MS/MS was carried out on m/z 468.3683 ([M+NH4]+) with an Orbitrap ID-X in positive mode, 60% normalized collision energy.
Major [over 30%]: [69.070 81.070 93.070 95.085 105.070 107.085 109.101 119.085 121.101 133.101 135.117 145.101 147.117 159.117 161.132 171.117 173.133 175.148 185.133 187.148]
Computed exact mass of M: 450.3345
Which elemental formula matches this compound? C27H46O5
Groups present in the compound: carboxylic acid, alcohol, steroid-type tetracycle
Assigned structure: CCC1C(O)C2C(CC(O)C3(C)C(C(C)CC(C)C(=O)O)CCC23)C2(C)CCC(O)CC12
